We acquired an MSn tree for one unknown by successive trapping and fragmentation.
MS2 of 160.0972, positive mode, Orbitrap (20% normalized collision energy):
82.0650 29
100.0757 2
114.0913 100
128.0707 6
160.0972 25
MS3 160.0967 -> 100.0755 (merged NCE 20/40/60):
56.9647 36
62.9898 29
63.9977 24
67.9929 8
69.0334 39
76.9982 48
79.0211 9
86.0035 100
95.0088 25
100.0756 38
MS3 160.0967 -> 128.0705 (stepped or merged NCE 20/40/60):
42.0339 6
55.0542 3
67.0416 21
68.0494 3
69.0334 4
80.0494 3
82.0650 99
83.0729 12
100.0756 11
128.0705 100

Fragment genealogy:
C7H14NO3+ -(C2H4O2)-> C5H10NO+
C7H14NO3+ -(CH4O)-> C6H10NO2+
Adduct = [M+H]+
Formula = C7H13NO3
Class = Organic acids and derivatives / Carboxylic acids and derivatives
Np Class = Alkaloids / Ornithine alkaloids
Smiles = COC1CC(C(=O)O)N(C)C1
Name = (2S,4S)-4-Methoxy-1-methylpyrrolidine-2-carboxylic acid
